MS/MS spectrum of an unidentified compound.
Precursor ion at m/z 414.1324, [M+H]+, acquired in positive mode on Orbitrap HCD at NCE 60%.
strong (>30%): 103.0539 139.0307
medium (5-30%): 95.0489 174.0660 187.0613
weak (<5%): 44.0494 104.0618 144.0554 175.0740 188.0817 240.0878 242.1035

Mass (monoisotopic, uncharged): 413.1255
Assign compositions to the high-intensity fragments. 242.1035 C12H12N5O+, 188.0817 C10H10N3O+, 187.0613 C9H7N4O+, 174.0660 C9H8N3O+, 139.0307 C8H8Cl+, 103.0539 C8H7+
Loss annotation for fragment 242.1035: C8H9ClO2
Deduce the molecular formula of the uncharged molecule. C20H20ClN5O3
How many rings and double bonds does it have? 13
Any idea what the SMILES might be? CC(c1ccccc1Cl)N1CCN(c2cc3nc[nH]c(=O)c3cc2[N+](=O)[O-])CC1
